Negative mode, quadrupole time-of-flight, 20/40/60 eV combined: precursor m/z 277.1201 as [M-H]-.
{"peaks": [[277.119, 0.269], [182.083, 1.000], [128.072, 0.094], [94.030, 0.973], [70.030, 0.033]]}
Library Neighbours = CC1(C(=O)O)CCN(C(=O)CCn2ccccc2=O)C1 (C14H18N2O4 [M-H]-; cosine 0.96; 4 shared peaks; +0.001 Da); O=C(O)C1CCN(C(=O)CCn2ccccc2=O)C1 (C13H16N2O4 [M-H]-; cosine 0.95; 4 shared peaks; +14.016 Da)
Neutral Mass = 278.1267
Formula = C14H18N2O4
Precursor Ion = C14H17N2O4-
Fragments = 182.083 C9H12NO3-, 128.072 C6H10NO2-, 94.030 C5H4NO-
Smiles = O=C(CCn1ccccc1=O)NC1CCCC1C(=O)O
